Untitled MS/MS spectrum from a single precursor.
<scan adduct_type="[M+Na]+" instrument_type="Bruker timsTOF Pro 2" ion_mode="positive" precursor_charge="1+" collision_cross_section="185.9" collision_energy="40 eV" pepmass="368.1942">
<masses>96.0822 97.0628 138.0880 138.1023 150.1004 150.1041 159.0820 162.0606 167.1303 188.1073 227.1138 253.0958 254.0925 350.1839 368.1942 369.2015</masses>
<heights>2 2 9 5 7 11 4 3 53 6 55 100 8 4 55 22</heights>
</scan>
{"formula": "C19H27N3O3", "groups": "lactam, alcohol, urea, benzene ring", "smiles": "O=C(NCc1ccc(N2CCCCC2=O)cc1)NC1CCCCC1O"}
